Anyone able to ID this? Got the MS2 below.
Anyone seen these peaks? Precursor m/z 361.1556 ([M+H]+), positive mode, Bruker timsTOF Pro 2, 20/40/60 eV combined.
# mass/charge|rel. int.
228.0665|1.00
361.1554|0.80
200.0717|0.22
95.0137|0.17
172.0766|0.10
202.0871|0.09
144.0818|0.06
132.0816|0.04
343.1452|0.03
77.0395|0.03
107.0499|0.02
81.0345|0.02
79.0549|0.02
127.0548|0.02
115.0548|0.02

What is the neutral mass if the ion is [M+H]+? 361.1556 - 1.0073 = 360.1483 Da.
88 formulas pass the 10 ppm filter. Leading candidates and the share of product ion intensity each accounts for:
C19H21FN2O4 -0.6 ppm, 100%
C22H20N2O3 +2.6 ppm, 100%
C14H25ClN6OS -4.4 ppm, 92%
Equal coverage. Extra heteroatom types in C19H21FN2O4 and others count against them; C22H20N2O3 stands (+2.6 ppm, RDBE 14).
Fragment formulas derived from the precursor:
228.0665 C13H10NO3+, loss of C9H11N
202.0871 C12H12NO2+, loss of C10H9NO
200.0717 C12H10NO2+, loss of C10H11NO
172.0766 C11H10NO+, loss of C11H11NO2
144.0818 C10H10N+, loss of C12H11NO3
132.0816 C9H10N+, loss of C13H11NO3
95.0137 C5H3O2+, loss of C17H18N2O
Bond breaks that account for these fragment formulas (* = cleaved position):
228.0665 *C(=O)c1ccc(C)c(NC(=O)c2ccco2)c1
202.0871 *c1ccc(C)c(NC(=O)c2ccco2)c1
200.0717 *c1ccc(C)c(NC(=O)c2ccco2)c1
132.0816 *Nc1ccc2c(c1)CCC2
Candidate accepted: Cc1ccc(C(=O)Nc2ccc3c(c2)CCC3)cc1NC(=O)c1ccco1, C22H20N2O3.
